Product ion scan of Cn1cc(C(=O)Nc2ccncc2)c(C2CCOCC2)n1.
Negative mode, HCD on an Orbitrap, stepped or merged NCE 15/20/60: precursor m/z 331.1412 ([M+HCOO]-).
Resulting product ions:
Large (above 30% of base peak): 285.1358 [C15H17N4O2-] | Medium (5-30%): 93.0454 [C5H5N2-], 41.9981 [CNO-] | Small (below 5%): 119.0247 [C6H3N2O-], 44.9978
